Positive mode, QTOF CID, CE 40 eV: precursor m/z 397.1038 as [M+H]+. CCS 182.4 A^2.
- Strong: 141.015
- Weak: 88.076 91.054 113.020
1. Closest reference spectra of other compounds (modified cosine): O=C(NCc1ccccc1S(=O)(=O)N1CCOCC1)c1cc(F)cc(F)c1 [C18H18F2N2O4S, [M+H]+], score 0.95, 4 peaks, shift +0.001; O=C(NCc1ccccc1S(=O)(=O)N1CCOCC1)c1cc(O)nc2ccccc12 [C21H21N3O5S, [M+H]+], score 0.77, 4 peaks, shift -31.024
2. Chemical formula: C18H18F2N2O4S
3. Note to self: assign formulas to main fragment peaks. 141.015 C7H3F2O+, 88.076 C4H10NO+
4. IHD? 10
5. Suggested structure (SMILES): c1ccc(S(=O)(=O)N2CCOCC2)c(CNC(=O)c2cc(F)ccc2F)c1
6. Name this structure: 2,5-difluoro-N-{[2-(morpholine-4-sulfonyl)phenyl]methyl}benzamide
